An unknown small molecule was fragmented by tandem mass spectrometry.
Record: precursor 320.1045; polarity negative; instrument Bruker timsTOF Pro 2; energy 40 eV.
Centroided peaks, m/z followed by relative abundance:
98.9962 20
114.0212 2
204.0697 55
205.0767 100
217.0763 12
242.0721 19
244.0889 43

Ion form [M-H]-; neutral M computed as 320.1045 + 1.0073 = 321.1118.
Candidate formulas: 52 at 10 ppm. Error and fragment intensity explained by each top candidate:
C18H15N3O3 +1.4 ppm, 100%
C10H16F5N3O3 +1.8 ppm, 100%
C10H19N5O5S +3.4 ppm, 100%
C16H20NO4P -3.8 ppm, 100%
Parsimony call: C18H15N3O3 (+1.4 ppm, RDBE 13) beats C10H16F5N3O3, which covers the fragments equally but needs more heteroatom kinds.
Product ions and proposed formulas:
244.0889 C16H10N3-, loss of C2H4O3
242.0721 C16H8N3-, loss of C2H6O3
217.0763 C15H9N2-, loss of C3H5NO3
205.0767 C14H9N2-, loss of C4H5NO3
204.0697 C14H8N2-, loss of C4H6NO3
98.9962 C3HNO3-, loss of C15H13N2
Substructures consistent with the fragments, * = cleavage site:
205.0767 *c1cc(-c2ccncc2)nc2ccccc12
204.0697 *c1cc(-c2ccncc2)nc2ccccc12
98.9962 *OC(=O)CNC(*)=O
This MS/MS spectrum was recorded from c1cc(-c2cc(C(=O)NCC(=O)OC)c3ccccc3n2)ccn1, which has the formula C18H15N3O3.
